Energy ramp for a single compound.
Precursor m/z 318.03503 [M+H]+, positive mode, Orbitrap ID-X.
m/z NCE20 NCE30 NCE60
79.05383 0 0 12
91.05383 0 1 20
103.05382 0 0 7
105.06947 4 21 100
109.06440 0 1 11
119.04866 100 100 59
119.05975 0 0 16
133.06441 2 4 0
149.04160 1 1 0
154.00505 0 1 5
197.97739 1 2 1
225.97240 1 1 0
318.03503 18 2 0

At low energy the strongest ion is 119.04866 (C8H7O+), but at high energy 105.06947 (C8H9+) outgrows it.
Fragments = 119.04866 C8H7O+; 105.06947 C8H9+; 91.05383 C7H7+; 79.05383 C6H7+
Formula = C16H12ClNO2S
Smiles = c1cc(Cl)cc2nc(SCC(=O)c3ccc(C)cc3)oc12
